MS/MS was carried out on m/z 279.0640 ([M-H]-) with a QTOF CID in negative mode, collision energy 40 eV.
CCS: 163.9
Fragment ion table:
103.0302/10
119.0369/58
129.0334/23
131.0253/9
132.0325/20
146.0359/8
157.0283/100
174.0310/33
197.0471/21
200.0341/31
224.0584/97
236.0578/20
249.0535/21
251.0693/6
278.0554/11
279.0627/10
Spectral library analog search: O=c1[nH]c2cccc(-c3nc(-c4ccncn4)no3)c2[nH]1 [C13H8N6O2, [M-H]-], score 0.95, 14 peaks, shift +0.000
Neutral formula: C13H8N6O2
Can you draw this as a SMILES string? O=c1[nH]c2cccc(-c3nc(-c4cnccn4)no3)c2[nH]1
